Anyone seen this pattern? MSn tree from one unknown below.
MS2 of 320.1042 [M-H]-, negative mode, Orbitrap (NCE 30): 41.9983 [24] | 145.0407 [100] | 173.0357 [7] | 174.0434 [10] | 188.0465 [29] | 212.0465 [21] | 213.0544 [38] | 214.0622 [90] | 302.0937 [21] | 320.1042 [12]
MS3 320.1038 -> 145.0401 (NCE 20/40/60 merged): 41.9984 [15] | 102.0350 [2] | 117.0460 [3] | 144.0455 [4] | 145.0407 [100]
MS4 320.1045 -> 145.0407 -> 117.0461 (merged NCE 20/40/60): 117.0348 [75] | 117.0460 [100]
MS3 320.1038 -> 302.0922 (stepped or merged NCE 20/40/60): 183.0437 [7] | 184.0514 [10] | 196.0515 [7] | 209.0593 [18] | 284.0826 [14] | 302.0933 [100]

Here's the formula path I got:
C18H14N3O3- -(C10H9NO2)-> C8H5N2O- -(CO)-> C7H5N2-
C18H14N3O3- -(H2O)-> C18H12N3O2-
FORMULA: C18H15N3O3
SMILES: O=C(NC1COc2ccccc2C1)c1n[nH]c(=O)c2ccccc12
